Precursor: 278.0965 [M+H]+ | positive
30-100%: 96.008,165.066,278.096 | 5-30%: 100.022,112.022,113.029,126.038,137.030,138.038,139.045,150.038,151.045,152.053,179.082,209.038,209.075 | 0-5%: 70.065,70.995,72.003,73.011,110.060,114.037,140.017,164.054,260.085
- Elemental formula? C13H15N3O2S
- Output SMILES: Cc1csc(C2CCCCN2C(=O)c2ccon2)n1
- Instrument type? Bruker timsTOF Pro 2
- Energy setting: 20/40/60 eV combined
- CCS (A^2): 157.3
